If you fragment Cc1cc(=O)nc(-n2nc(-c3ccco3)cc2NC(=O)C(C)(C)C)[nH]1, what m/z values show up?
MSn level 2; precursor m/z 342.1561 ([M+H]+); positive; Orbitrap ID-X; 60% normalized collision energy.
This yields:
over 30%: 57.070 [C4H9+] 150.067 [C7H8N3O+] | 5 to 30%: 109.040 [C5H5N2O+] 160.051 [C8H6N3O+] 258.100 | up to 5%: 41.039 [C3H5+] 69.008 105.045 [C6H5N2+] 122.072 [C6H8N3+]
